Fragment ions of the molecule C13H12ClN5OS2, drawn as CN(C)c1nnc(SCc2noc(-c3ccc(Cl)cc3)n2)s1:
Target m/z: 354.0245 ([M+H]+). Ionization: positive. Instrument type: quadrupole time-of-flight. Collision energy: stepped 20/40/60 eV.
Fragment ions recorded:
peak 71.061 41
peak 72.999 77
peak 88.022 999
peak 98.072 44
peak 111.000 267
peak 130.044 108
peak 131.983 81
peak 138.011 228
peak 138.996 559
peak 160.000 72
peak 161.008 155
peak 162.016 210
peak 174.016 62
peak 224.989 38
peak 280.961 34
peak 354.025 887
